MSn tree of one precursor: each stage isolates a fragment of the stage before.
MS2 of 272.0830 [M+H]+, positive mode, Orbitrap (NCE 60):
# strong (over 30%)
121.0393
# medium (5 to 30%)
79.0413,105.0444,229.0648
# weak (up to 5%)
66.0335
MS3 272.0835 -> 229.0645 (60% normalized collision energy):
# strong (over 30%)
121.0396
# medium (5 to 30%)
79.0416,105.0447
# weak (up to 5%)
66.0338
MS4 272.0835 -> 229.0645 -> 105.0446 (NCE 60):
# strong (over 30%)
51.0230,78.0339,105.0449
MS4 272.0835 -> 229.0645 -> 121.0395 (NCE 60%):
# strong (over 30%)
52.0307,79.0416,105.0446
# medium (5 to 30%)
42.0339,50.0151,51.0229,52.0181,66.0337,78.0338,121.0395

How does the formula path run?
C14H11FN3O2+ -(C2H3O)-> C12H8FN3O+
Determine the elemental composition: C14H10FN3O2
What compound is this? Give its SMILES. COc1cccc(-c2nc(-c3ccncc3)no2)c1F
